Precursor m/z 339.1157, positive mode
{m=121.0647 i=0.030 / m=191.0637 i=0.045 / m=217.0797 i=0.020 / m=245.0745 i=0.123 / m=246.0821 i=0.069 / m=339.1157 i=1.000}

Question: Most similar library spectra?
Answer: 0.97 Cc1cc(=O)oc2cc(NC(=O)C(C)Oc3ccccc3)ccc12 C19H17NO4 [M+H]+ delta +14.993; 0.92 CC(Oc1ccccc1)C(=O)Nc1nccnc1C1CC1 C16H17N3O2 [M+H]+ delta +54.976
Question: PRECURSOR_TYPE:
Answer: [M+H]+
Question: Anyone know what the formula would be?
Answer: C19H18N2O2S
Question: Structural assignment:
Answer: Cc1nc(-c2ccc(NC(=O)C(C)Oc3ccccc3)cc2)cs1
Question: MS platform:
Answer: Orbitrap ID-X
Question: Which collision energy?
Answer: 20% (normalized)
